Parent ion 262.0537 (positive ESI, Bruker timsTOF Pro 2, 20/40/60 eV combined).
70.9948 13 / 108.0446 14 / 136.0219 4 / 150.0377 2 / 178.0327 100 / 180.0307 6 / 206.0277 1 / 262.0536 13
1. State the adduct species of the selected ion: [M+H]+
2. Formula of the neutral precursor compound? C13H11NO3S
3. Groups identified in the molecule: ester, furan, thiazole, alkyne
4. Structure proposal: C#CCOC(=O)Cc1csc(-c2ccc(C)o2)n1
